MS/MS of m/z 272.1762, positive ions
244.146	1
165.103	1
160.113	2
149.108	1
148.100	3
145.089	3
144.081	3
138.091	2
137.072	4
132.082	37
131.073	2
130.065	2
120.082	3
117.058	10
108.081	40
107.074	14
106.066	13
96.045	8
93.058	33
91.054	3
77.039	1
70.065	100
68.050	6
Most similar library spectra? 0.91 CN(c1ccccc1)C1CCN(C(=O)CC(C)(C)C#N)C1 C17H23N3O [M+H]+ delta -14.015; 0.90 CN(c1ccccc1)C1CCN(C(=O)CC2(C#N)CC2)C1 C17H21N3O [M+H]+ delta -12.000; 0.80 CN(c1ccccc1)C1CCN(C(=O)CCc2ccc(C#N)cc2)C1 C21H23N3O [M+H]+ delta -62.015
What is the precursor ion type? [M+H]+
Neutral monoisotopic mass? 271.1685
Formulas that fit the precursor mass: C16H21N3O (+1.7 ppm), C15H26ClNO (-5.0 ppm), C10H23F2N3O3 (-6.7 ppm); 8 CHNOPSFCl formulas within 10 ppm
Neutral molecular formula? C16H21N3O
Determine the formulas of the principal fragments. 132.082 C9H10N+; 108.081 C7H10N+; 107.074 C7H9N+; 93.058 C6H7N+; 70.065 C4H8N+
Resolved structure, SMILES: c1(N(C)C2CCN(C(=O)CCCC#N)C2)ccccc1
Instrument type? Bruker timsTOF Pro 2
Collision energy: 40 eV
Collision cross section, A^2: 158.8
